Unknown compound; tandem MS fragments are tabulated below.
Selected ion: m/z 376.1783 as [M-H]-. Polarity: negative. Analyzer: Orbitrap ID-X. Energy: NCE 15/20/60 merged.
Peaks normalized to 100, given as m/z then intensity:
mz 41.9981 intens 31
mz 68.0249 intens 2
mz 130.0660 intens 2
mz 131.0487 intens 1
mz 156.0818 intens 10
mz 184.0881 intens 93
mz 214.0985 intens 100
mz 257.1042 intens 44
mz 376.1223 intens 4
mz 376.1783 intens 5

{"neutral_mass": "377.1852", "precursor_ion": "C21H22N5O2-", "formula": "C21H23N5O2", "smiles": "Cc1cnccc1CCNC(=O)Nc1cccc(-c2n[nH]c3c2COCC3)c1"}
